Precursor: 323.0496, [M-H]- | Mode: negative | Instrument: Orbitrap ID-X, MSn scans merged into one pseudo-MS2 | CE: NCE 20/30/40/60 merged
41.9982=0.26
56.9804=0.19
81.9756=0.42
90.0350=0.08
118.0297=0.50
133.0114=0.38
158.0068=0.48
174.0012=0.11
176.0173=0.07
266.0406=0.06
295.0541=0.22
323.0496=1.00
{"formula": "C17H12N2O3S", "fragments": "295.0541 C16H11N2O2S-, 158.0068 C9H4NS-, 133.0114 C8H5S-, 118.0297 C7H4NO-, 41.9982 CNO-", "diagnostic_ions": "41.9982 = cyanate", "smiles": "O=C(NN=Cc1ccc2c(c1)OCO2)c1csc2ccccc12"}
